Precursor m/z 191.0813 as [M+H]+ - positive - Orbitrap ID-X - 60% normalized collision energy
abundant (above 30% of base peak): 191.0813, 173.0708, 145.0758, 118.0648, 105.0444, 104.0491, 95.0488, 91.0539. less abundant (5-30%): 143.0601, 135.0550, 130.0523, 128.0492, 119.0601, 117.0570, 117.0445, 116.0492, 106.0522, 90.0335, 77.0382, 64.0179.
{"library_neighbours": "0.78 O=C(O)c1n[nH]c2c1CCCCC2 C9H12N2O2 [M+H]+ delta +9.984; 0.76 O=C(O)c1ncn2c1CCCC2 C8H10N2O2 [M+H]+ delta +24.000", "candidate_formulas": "C10H10N2O2 (-1.1 ppm), C5H11ClN6 (+3.4 ppm)", "formula": "C10H10N2O2", "groups": "carboxylic acid; pyrimidine", "smiles": "Cc1cc(C)n2ccc(C(=O)O)c2n1", "name": "2,4-dimethylpyrrolo[1,2-a]pyrimidine-8-carboxylic acid"}
